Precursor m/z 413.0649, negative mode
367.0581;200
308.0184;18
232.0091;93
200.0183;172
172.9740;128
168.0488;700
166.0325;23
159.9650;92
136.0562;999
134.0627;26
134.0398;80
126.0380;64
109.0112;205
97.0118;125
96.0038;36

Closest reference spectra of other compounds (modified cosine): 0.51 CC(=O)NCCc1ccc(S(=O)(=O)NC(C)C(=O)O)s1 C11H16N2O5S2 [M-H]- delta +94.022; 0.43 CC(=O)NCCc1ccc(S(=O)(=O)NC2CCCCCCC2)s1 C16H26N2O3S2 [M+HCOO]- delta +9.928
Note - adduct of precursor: [M+HCOO]-
What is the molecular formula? C16H17FN2O3S2
For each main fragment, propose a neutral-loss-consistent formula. 367.0581 C16H16FN2O3S2-; 200.0183 C8H7FNO2S-; 172.9740 C6H5O2S2-; 168.0488 C8H10NOS-; 159.9650 C5H4O2S2-; 136.0562 C8H7FN-; 109.0112 C6H5S-; 97.0118 C5H5S-
Which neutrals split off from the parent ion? CH2O2 (formic acid from the adduct) to 367.0581
SMILES: CC(=O)NCCc1ccc(S(=O)(=O)N2CCc3cc(F)ccc32)s1
Which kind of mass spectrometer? Bruker timsTOF Pro 2
Collision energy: 40 eV
CCS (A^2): 182.5
